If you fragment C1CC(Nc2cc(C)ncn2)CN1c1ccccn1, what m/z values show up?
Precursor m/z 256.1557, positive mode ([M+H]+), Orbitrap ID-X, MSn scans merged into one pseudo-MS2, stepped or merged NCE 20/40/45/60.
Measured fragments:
<78.0337, 193>;<96.0443, 311>;<107.0603, 201>;<131.0603, 289>;<132.0681, 323>;<147.0917, 995>;<162.1026, 248>;<256.1560, 999>
